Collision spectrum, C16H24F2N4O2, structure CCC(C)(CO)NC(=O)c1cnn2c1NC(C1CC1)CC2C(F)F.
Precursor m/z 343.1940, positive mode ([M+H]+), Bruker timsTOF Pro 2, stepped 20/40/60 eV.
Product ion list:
91.055(5%); 109.046(8%); 110.035(7%); 111.061(7%); 134.065(4%); 161.083(7%); 162.067(41%); 179.094(8%); 198.048(8%) C8H6F2N3O+; 240.095(88%) C11H12F2N3O+; 257.122(6%) C11H15F2N4O+; 343.196(100%) C16H25F2N4O2+
